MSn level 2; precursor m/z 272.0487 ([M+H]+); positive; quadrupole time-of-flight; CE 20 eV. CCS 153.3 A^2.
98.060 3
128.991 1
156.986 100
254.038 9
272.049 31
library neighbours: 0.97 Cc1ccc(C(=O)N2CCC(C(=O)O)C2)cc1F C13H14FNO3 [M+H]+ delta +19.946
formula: C12H11ClFNO3
fragments: 254.038 C12H10ClFNO2+, 156.986 C7H3ClFO+, 98.060 C5H8NO+
neutral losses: H2O (water) to 254.038
smiles: O=C(O)C1CCN(C(=O)c2cccc(F)c2Cl)C1
